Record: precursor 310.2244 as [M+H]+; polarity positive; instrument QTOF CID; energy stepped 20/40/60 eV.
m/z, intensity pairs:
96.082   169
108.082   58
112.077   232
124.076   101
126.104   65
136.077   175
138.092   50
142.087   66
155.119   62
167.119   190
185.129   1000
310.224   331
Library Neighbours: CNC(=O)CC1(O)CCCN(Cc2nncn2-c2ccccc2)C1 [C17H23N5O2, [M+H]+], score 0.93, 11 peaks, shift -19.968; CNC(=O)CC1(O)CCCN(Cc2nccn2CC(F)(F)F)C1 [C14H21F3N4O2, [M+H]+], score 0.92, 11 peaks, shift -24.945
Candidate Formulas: C12H28FN5O3 (-1.6 ppm), C15H27N5O2 (+2.1 ppm), C14H32ClN3O2 (-3.8 ppm), C10H28ClN9 (+4.9 ppm), C12H31N5O2S (-8.8 ppm); 8 CHNOPSFCl formulas within 10 ppm
Formula: C15H27N5O2
Groups: amide, alcohol, tertiary amine, piperidine
Smiles: CNC(=O)CC1(O)CCCN(Cc2nnc(C)n2CCC)C1
